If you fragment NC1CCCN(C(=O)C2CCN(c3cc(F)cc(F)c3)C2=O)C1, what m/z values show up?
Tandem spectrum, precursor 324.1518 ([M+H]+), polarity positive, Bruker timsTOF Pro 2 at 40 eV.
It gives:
84.0814 77 C5H10N+
101.1083 3 C5H13N2+
110.0608 2
140.0315 3 C7H4F2N+
168.0630 7 C9H8F2N+
196.0577 40 C10H8F2NO+
224.0529 100 C11H8F2NO2+
241.0792 3 C11H11F2N2O2+
307.1253 9 C16H17F2N2O2+
CCS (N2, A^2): 177.6
